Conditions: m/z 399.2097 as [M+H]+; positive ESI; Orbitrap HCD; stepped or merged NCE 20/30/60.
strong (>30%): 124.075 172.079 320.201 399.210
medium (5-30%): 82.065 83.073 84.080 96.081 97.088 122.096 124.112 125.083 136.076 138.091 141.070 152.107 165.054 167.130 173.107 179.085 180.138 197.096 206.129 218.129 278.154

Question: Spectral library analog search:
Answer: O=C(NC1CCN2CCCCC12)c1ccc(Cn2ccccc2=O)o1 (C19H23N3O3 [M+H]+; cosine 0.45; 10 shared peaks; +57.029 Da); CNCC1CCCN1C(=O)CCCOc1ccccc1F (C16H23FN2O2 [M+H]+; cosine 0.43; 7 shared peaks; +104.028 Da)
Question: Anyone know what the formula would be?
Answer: C23H30N2O2S
Question: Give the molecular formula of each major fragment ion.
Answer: 320.201 C22H26NO+, 278.154 C19H20NO+, 172.079 C8H14NOS+, 167.130 C10H17NO+, 141.070 C11H9+, 124.075 C7H10NO+, 122.096 C8H12N+, 83.073 C5H9N+
Question: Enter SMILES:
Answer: CN=S1(=O)CCCC2(CCCN2C(=O)CCCc2ccc3ccccc3c2)C1
